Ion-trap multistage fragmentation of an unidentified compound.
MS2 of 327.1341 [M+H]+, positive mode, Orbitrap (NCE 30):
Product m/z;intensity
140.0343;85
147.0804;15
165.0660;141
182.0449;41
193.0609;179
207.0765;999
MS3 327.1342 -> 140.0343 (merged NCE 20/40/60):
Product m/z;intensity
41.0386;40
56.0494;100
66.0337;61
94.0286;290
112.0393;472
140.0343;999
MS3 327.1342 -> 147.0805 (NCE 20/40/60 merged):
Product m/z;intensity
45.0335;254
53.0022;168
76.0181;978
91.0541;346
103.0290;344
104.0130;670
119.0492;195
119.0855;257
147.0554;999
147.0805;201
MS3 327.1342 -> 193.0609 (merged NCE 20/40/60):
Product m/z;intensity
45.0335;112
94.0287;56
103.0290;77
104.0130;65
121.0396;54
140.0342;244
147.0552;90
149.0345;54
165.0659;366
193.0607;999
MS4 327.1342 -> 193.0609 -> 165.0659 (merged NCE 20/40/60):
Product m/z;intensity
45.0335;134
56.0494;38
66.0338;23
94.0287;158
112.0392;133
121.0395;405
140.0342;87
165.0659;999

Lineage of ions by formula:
C18H19N2O4+ -(C8H8N2O3)-> C10H11O+
C18H19N2O4+ -(C9H10O)-> C9H9N2O3+ -(CO)-> C8H9N2O2+
formula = C18H18N2O4
smiles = COC(=O)c1cccc(C(=O)N2CCOc3ccccc3C2C)n1
